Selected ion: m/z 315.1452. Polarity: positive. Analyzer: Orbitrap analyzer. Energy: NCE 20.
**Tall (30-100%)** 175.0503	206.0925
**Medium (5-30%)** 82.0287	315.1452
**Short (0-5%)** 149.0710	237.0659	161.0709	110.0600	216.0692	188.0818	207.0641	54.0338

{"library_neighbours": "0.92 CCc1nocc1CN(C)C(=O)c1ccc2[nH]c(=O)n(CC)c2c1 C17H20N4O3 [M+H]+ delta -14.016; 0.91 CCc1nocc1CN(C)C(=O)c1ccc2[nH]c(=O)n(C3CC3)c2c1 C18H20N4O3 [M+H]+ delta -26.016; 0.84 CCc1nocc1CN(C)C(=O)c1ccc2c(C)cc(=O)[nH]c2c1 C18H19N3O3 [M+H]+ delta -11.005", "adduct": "[M+H]+", "candidate_formulas": "C16H18N4O3 (+0.1 ppm), C12H23FO8 (+0.7 ppm), C14H20F2N4S (+0.8 ppm), C8H20ClFN8O2 (-0.8 ppm); 19 CHNOPSFCl formulas within 5 ppm", "formula": "C16H18N4O3", "fragments": "206.0925 C10H12N3O2+; 175.0503 C9H7N2O2+; 82.0287 C4H4NO+", "rdbe": "10", "groups": "amide, benzene ring, imidazole", "smiles": "CCc1nocc1CN(C)C(=O)c1ccc2[nH]c(=O)n(C)c2c1", "name": "N-[(3-ethyl-1,2-oxazol-4-yl)methyl]-N,3-dimethyl-2-oxo-2,3-dihydro-1H-1,3-benzodiazole-5-carboxamide"}
